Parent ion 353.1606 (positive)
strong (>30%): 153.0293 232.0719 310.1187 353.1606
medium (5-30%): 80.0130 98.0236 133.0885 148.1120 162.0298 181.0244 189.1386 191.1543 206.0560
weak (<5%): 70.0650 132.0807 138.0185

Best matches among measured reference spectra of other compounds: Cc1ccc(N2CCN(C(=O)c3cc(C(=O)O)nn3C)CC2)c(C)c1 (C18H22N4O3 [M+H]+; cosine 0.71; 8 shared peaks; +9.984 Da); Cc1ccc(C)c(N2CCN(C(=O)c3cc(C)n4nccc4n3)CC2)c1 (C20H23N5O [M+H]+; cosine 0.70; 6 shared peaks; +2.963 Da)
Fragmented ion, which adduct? [M+H]+
Which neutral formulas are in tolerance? C11H21F5N4O3 (-0.2 ppm), C19H20N4O3 (-0.6 ppm), C16H24ClF3N2O (+1.1 ppm), C15H24F3N2O2P (+1.6 ppm), C13H21N8O2P (+2.3 ppm); 28 CHNOPSFCl formulas within 5 ppm
Molecular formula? C19H20N4O3
Can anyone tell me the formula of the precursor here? C19H21N4O3+
Tentative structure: Cc1cccc(N2CCN(C(=O)c3ccc4oc(=O)[nH]c4n3)CC2)c1C
Exam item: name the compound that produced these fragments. 5-[4-(2,3-dimethylphenyl)piperazine-1-carbonyl]-2H,3H-[1,3]oxazolo[4,5-b]pyridin-2-one
Which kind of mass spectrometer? Orbitrap ID-X
CE: stepped or merged NCE 20/30/45/60
